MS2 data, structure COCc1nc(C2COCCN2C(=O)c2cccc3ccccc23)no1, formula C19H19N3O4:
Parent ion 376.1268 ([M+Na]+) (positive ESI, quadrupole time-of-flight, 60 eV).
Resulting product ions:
{72.045, 78} = C3H6NO+ | {77.039, 84} = C6H5+ | {116.051, 25} | {127.017, 52} | {127.054, 1000} = C10H7+ | {128.052, 78} | {144.044, 50} | {155.049, 344} = C11H7O+ | {155.053, 47} | {155.058, 45}
Collision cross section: 187.0
